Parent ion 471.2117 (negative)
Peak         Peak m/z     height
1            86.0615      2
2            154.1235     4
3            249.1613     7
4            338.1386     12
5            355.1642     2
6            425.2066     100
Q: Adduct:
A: [M+HCOO]-
Q: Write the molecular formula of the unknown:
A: C22H29F3N2O3
Q: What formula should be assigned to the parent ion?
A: C23H30F3N2O5-
Q: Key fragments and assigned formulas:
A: 425.2066 C22H28F3N2O3-, 338.1386 C18H19F3NO2-, 249.1613 C14H21N2O2-
Q: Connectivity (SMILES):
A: CC(C)C(=O)N1CCC(C(=O)NC2(c3cccc(C(F)(F)F)c3)CCOCC2)CC1
Q: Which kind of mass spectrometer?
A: Bruker timsTOF Pro 2
Q: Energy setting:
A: 40 eV
Q: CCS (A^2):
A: 214.5
